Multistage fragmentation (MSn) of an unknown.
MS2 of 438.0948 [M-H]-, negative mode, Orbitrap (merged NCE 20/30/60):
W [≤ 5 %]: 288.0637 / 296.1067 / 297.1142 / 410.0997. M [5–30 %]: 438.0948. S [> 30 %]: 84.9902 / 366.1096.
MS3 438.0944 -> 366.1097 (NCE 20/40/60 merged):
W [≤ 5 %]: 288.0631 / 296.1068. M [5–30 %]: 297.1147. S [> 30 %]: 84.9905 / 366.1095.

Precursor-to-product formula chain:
C24H15F3NO4- -(C2O3)-> C22H15F3NO-
Give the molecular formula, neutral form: C24H16F3NO4. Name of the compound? Tiplaxtinin. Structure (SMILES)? O=C(O)C(=O)c1cn(Cc2ccccc2)c2ccc(-c3ccc(OC(F)(F)F)cc3)cc12.
